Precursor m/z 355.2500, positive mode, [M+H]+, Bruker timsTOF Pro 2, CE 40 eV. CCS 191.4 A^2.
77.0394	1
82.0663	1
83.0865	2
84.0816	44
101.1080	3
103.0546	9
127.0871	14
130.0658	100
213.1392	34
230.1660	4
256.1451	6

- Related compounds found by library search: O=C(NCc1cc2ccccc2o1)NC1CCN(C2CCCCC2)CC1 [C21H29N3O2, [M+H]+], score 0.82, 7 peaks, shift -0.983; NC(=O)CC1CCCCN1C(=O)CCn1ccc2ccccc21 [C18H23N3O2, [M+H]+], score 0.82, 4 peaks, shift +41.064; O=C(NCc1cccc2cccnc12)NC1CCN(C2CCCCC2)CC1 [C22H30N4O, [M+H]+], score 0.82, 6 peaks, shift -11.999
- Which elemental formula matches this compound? C21H30N4O
- MS2 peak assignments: 256.1451 C15H18N3O+; 230.1660 C14H20N3+; 213.1392 C14H17N2+; 130.0658 C9H8N+; 127.0871 C6H11N2O+; 103.0546 C8H7+; 101.1080 C5H13N2+; 84.0816 C5H10N+
- Name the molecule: 3-{1-[1-(3-cyanophenyl)ethyl]piperidin-4-yl}-1-cyclohexylurea
- Annotated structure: c1cc(C#N)cc(C(C)N2CCC(NC(=O)NC3CCCCC3)CC2)c1
